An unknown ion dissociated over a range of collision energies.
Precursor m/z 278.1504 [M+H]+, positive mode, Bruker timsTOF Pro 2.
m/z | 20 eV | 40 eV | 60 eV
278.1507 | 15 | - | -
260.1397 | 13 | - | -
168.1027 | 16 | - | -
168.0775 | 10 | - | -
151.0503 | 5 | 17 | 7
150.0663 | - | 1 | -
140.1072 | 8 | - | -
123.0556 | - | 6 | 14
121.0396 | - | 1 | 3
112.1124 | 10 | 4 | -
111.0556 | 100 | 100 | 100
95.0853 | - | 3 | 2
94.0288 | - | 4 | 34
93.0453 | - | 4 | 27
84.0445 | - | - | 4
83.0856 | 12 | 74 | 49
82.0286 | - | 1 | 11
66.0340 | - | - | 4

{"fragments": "260.1397 C14H18N3O2+, 168.1027 C9H14NO2+, 151.0503 C7H7N2O2+, 123.0556 C6H7N2O+, 111.0556 C5H7N2O+, 94.0288 C5H4NO+, 93.0453 C5H5N2+, 83.0856 C6H11+", "formula": "C14H19N3O3", "smiles": "O=C(CNC(=O)C1CCCCC1)Nc1ncccc1O"}
